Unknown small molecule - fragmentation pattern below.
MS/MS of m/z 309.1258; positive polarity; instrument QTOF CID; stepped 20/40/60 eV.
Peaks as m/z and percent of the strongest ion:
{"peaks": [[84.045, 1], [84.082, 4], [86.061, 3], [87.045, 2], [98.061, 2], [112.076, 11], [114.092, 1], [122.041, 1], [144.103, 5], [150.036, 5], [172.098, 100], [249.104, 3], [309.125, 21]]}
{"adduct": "[M+H]+", "formula": "C15H17FN2O4", "smiles": "COC(=O)C1CN(Cc2nc3ccc(F)cc3o2)CC(C)O1"}
